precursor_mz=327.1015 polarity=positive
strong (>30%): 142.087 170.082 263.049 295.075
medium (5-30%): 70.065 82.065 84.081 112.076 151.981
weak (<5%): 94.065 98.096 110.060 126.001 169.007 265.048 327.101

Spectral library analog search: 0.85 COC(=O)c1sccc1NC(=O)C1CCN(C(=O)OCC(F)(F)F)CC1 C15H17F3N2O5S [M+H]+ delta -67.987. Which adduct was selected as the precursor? [M+H]+. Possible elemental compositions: C14H18N2O5S (+1.8 ppm), C9H18F4N2O4S (+5.8 ppm), C18H18N2S2 (+9.5 ppm); 76 CHNOPSFCl formulas within 10 ppm. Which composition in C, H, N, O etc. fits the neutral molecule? C14H18N2O5S. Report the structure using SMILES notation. O(C)C(=O)c1sccc1NC(=O)C1CCCN(C(=O)OC)C1. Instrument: Bruker timsTOF Pro 2. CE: 20/40/60 eV combined. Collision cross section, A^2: 171.8.
